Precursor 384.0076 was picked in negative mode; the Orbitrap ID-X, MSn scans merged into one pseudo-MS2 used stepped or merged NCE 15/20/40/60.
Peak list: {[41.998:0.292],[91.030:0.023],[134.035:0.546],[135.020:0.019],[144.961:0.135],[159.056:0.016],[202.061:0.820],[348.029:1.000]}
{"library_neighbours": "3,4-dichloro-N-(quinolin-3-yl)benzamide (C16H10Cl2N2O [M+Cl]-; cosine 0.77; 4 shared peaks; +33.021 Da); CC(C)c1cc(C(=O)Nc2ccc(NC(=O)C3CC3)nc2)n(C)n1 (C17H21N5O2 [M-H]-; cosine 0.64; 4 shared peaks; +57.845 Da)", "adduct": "[M+Cl]-", "candidate_formulas": "C16H13Cl2N3O2 (-0.8 ppm), C19H8FNO5 (-1.3 ppm), C16H9F2NO6 (-4.6 ppm), C13H13ClFNO7 (+5.0 ppm); 58 CHNOPSFCl formulas within 5 ppm", "formula": "C16H13Cl2N3O2", "neutral_losses": "ClH (hydrogen chloride) to 348.029", "rdbe": "11", "smiles": "O=C(Nc1ccnc(NC(=O)C2CC2)c1)c1c(Cl)cccc1Cl"}
